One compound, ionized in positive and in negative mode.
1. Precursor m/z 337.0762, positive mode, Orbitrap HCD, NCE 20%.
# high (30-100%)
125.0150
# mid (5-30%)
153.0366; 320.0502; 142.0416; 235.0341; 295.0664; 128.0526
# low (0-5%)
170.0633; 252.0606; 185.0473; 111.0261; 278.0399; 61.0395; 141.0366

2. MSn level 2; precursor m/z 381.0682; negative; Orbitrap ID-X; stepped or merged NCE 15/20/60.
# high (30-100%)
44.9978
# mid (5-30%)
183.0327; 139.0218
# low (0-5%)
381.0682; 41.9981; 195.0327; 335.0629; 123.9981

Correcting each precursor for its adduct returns 336.0689 from 337.0762 as [M+H]+; 336.0700 from 381.0682 as [M+HCOO]-.
Question: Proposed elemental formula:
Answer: C16H17ClN2O2S
Question: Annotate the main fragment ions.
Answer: from the [M+HCOO]- precursor, 183.0327 C8H8ClN2O-; 139.0218 C7H7OS-; 41.9981 CNO-
Question: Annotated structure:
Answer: CC(=O)c1ccc(CCNC(=O)NCc2ccc(Cl)cc2)s1
